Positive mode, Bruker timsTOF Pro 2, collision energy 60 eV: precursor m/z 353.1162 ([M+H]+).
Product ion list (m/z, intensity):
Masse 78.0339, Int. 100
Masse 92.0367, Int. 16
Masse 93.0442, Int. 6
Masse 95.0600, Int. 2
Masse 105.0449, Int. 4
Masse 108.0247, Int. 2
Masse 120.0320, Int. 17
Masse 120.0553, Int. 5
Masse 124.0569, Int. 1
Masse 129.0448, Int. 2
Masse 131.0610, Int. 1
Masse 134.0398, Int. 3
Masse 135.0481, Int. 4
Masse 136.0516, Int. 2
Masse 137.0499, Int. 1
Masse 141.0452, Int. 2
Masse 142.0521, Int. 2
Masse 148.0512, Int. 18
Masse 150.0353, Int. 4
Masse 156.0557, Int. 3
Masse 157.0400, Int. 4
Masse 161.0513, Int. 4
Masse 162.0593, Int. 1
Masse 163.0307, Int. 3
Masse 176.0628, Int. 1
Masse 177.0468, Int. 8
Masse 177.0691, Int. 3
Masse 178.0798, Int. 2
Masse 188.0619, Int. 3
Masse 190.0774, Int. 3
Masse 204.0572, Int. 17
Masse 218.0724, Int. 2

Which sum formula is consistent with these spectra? C17H13FN6O2
Proposed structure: O=C(Cn1nc2ccccn2c1=O)Nc1ccc(-n2cccn2)c(F)c1
Record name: N-[3-fluoro-4-(1H-pyrazol-1-yl)phenyl]-2-{3-oxo-2H,3H-[1,2,4]triazolo[4,3-a]pyridin-2-yl}acetamide
